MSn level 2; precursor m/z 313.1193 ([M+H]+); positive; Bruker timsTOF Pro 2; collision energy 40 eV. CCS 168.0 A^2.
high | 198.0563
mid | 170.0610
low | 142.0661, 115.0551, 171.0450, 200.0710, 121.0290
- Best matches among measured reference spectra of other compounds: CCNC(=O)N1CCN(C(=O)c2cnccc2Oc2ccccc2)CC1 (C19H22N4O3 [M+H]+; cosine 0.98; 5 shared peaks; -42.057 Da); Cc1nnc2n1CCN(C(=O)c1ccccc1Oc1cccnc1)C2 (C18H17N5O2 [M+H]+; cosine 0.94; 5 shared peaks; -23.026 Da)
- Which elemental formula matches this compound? C17H16N2O4
- Fragmentation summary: 198.0563 C12H8NO2+; 170.0610 C11H8NO+; 142.0661 C10H8N+
- Groups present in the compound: carboxylic acid, amide, benzene ring, pyridine, pyrrolidine
- Structure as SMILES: O=C(O)C1CCN(C(=O)c2ccccc2Oc2cccnc2)C1
